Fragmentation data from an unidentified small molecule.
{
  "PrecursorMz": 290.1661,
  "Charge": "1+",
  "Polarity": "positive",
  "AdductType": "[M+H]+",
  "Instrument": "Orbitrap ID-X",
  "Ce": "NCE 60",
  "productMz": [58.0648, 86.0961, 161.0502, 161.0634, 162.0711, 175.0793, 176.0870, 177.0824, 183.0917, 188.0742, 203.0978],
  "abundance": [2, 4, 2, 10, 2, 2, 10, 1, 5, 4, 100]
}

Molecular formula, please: C16H20FN3O
Putative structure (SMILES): CCN(C)C(=O)C(C)Nc1cc(C)nc2ccc(F)cc12
